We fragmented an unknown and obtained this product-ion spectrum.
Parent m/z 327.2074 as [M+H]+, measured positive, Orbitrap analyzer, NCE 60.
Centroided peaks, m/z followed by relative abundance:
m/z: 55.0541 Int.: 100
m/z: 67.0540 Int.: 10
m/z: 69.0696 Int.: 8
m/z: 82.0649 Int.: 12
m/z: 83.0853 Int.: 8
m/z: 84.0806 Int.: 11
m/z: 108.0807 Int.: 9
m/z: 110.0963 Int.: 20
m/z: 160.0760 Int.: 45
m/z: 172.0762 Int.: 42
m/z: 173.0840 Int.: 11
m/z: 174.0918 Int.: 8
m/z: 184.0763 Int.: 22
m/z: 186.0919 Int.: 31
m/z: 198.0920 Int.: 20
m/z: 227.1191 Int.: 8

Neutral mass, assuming [M+H]+: 327.2074 - 1.0073 = 326.2001 Da.
Accurate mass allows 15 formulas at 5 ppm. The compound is C20H26N2O2 (+2.1 ppm, 9 rings plus double bonds).
Fragment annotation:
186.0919 C12H12NO+, loss of C8H15NO
184.0763 C12H10NO+, loss of C8H17NO
172.0762 C11H10NO+, loss of C9H17NO
160.0760 C10H10NO+, loss of C10H17NO
55.0541 C4H7+, loss of C16H20N2O2
Parts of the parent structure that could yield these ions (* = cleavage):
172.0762 *C(*)c1ccnc2ccc(OC)cc12
160.0760 *c1ccnc2ccc(OC)cc12
55.0541 *CC(*)CC
Solution: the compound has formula C20H26N2O2 and SMILES CCC1CN2CCC1CC2C(O)c1ccnc2ccc(OC)cc12.
The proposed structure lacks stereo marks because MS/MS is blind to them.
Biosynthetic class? Alkaloids > Tryptophan alkaloids
Reported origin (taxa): Cinchona calisaya, Cinchona pubescens
